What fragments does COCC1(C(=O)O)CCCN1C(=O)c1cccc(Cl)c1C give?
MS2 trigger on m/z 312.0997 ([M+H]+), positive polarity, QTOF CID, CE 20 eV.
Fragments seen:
<153.011, 100.0>
<280.074, 48.8>
<266.095, 20.6>
<114.092, 18.7>
<312.101, 13.8>
<125.016, 2.0>
